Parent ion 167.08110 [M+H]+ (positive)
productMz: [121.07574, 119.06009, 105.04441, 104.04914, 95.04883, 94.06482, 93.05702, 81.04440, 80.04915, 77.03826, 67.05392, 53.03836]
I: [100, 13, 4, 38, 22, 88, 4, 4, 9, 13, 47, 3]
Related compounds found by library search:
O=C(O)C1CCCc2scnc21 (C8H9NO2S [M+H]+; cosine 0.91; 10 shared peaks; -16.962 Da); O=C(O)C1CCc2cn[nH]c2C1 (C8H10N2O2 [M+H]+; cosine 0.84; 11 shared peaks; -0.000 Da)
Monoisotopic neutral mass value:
166.0742
Neutral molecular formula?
C8H10N2O2
Double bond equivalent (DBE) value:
5
Propose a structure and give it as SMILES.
O=C(O)C1CCCc2[nH]cnc21
Which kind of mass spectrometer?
Orbitrap ID-X
Which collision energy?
NCE 60
